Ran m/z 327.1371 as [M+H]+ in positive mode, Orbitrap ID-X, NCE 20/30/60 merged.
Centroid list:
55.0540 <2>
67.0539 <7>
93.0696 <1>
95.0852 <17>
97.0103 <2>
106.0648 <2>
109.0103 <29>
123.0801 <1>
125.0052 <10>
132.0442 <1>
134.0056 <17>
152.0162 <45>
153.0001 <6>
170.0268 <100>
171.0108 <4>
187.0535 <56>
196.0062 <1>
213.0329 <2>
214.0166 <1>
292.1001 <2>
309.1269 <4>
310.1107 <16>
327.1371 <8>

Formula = C15H22N2O4S
Smiles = NS(=O)(=O)c1ccccc1CNC(=O)C(O)C1CCCCC1
